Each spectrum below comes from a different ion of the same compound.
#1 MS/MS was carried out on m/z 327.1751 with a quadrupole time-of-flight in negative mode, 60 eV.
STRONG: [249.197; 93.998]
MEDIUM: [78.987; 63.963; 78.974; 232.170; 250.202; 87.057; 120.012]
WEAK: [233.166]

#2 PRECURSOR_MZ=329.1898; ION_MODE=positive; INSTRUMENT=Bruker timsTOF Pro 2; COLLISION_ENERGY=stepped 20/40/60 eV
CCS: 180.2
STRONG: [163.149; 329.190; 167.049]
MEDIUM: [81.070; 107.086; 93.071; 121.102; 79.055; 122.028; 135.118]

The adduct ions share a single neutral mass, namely 328.1824 from 327.1751 as [M-H]-; 328.1825 from 329.1898 as [M+H]+.
Formula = C16H28N2O3S
Fragments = from the [M+H]+ precursor, 163.149 C12H19+, 121.102 C9H13+, 107.086 C8H11+, 93.071 C7H9+, 81.070 C6H9+
Smiles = CC(NS(C)(=O)=O)C(=O)NC(C)C12CC3CC(CC(C3)C1)C2
